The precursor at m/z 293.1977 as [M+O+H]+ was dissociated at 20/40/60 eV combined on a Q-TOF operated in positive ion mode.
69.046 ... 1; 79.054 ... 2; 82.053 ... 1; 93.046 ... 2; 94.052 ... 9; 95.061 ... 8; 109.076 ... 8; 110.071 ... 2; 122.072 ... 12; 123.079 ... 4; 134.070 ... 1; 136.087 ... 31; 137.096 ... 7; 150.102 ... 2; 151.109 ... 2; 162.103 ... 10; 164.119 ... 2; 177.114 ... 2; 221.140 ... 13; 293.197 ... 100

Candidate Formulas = C15H24N4O (+1.8 ppm), C13H29N2O2P (-4.2 ppm), C14H29ClN2O (-4.8 ppm), C14H28O5 (+6.6 ppm), C8H21FN10 (+7.4 ppm); 7 CHNOPSFCl formulas within 10 ppm
Formula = C15H24N4O
Fragments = 221.140 C11H17N4O+, 162.103 C9H12N3+, 136.087 C7H10N3+, 122.072 C6H8N3+, 94.052 C5H6N2+
Rdbe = 6
Smiles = n1ccc(N2CCN(CC(O)CCC=C)CC2)nc1C
